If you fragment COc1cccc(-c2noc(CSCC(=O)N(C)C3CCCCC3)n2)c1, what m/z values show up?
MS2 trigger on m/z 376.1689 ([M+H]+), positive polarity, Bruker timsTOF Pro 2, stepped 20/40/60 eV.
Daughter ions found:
tall (30-100%): 118.033 [C4H8NOS+], 376.169 [C19H26N3O3S+], 200.111 [C10H18NOS+], 146.028, 228.106
medium (5-30%): 186.095 [C9H16NOS+], 294.091 [C13H16N3O3S+], 149.071 [C8H9N2O+]
Collision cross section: 193.3
